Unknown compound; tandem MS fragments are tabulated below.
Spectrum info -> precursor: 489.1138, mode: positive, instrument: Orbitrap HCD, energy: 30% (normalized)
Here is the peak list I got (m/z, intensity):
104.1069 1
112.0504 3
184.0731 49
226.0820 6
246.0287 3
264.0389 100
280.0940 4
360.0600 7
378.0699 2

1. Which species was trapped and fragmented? [M]+
2. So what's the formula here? C14H27N4O11P2+
3. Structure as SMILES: C[N+](C)(C)CCOP(=O)(O)OP(=O)(O)OCC1OC(n2ccc(N)nc2=O)C(O)C1O
4. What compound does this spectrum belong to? CDP-choline
